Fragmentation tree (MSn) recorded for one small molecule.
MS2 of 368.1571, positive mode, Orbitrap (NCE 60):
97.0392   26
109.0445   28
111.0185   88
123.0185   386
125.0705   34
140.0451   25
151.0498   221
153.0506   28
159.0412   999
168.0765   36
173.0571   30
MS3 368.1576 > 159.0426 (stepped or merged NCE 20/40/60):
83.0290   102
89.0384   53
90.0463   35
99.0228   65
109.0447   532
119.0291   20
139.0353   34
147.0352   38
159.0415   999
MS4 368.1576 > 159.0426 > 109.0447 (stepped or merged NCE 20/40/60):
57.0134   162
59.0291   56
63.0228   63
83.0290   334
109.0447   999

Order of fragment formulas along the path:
C18H21F3N3O2+ -(C10H16F3O)-> C8H5N3O+
ADDUCT	[M+H]+
FORMULA	C18H20F3N3O2
SMILES	CC(C)C(NC(=O)c1cnn2c1OCCC2)c1cccc(C(F)(F)F)c1
NAME	N-{2-methyl-1-[3-(trifluoromethyl)phenyl]propyl}-5H,6H,7H-pyrazolo[3,2-b][1,3]oxazine-3-carboxamide
